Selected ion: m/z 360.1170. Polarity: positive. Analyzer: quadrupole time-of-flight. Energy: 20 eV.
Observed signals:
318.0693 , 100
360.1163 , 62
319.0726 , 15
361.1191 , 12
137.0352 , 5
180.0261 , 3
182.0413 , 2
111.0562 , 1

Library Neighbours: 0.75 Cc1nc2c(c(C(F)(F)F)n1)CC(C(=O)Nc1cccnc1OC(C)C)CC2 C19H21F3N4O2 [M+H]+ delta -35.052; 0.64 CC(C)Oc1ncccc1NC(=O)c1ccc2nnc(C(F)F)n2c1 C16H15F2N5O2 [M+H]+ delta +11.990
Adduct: [M+H]+
Formula: C18H15F2N3O3
Smiles: CC(C)Oc1ccc(NC(=O)c2cc(-c3c(F)cccc3F)no2)cn1
Name: 3-(2,6-difluorophenyl)-N-[6-(propan-2-yloxy)pyridin-3-yl]-1,2-oxazole-5-carboxamide
